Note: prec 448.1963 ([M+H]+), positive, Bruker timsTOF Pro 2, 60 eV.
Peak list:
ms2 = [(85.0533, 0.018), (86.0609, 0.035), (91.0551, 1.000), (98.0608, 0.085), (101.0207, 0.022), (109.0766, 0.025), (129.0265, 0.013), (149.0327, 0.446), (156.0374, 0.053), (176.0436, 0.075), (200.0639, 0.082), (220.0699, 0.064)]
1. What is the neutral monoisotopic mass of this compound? 447.1882
2. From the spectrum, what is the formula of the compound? C22H24F3N5O2
3. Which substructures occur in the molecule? amide; benzene ring; morpholine; pyrazole; trifluoromethyl
4. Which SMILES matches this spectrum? Cc1nn(Cc2ccccc2)c(C)c1C1COCCN1C(=O)Cn1ccc(C(F)(F)F)n1
5. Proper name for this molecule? 1-[3-(1-benzyl-3,5-dimethyl-1H-pyrazol-4-yl)morpholin-4-yl]-2-[3-(trifluoromethyl)-1H-pyrazol-1-yl]ethan-1-one
